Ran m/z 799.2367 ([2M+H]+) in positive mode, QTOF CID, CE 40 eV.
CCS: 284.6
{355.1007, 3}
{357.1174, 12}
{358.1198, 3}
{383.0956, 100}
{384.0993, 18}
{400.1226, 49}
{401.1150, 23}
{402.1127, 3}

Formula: C19H15F2N5O3
